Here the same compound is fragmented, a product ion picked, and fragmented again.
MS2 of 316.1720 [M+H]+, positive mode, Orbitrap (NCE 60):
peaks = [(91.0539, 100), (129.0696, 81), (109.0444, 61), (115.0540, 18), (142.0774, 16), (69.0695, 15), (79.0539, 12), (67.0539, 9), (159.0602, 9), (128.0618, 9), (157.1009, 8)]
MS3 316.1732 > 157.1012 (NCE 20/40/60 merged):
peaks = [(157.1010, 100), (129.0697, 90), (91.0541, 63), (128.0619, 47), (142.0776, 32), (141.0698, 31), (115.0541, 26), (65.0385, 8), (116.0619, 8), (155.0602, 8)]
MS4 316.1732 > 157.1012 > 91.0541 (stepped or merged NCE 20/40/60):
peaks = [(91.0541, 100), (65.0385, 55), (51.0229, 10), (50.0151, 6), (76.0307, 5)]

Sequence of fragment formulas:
C19H26NOS+ -(C7H13NOS)-> C12H13+ -(C5H6)-> C7H7+
FORMULA	C19H25NOS
SMILES	O=C(CSC1CCCC1)N1CC2(CC(c3ccccc3)C2)C1
NAME	2-(cyclopentylsulfanyl)-1-{6-phenyl-2-azaspiro[3.3]heptan-2-yl}ethan-1-one
